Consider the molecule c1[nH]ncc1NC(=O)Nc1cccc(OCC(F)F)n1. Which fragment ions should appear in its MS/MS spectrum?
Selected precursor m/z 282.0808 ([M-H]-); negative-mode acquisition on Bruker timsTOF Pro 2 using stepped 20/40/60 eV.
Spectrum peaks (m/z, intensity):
82.0414 | 100 C3H4N3-; 92.0152 | 3; 108.0206 | 91 C4H2N3O-; 133.0402 | 12 C7H5N2O-; 133.0441 | 5; 173.0511 | 7; 199.0657 | 5; 282.0806 | 21 C11H10F2N5O2-
CCS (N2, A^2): 165.8
